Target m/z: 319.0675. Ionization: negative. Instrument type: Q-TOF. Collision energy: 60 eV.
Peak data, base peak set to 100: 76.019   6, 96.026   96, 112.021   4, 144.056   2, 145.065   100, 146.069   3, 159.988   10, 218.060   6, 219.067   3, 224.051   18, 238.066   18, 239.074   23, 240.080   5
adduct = [M-H]-
precursor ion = C14H12FN4O2S-
formula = C14H13FN4O2S
groups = aniline nitrogen, sulfonamide, benzene ring, pyridine, imidazole, aryl fluoride
smiles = Cc1nc2cc(NS(=O)(=O)c3cncc(F)c3)ccc2n1C
